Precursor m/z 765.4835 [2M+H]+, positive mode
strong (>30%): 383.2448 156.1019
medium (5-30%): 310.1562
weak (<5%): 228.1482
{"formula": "C22H30N4O2", "smiles": "CCN(CC)C(=O)CCC(=O)N1CCCCC1c1nc(-c2ccccc2)c[nH]1", "instrument": "Bruker timsTOF Pro 2", "collision_energy": "stepped 20/40/60 eV", "ccs": "280.9"}
